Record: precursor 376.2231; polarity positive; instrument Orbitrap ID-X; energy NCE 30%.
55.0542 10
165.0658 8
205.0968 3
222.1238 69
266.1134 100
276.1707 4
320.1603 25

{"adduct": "[M+H]+", "neutral_mass": "375.2158", "candidate_formulas": "C20H29N3O4 (0.0 ppm), C15H32F3N3O2S (-2.4 ppm), C14H30N7O3P (+2.8 ppm); 24 CHNOPSFCl formulas within 5 ppm", "formula": "C20H29N3O4", "fragments": "320.1603 C16H22N3O4+; 276.1707 C15H22N3O2+; 266.1134 C12H16N3O4+; 222.1238 C11H16N3O2+; 165.0658 C8H9N2O2+; 55.0542 C4H7+", "smiles": "C1C(C)N(C(=O)c2ccnc(OCC3CC3)c2)CCN1C(=O)OC(C)(C)C"}
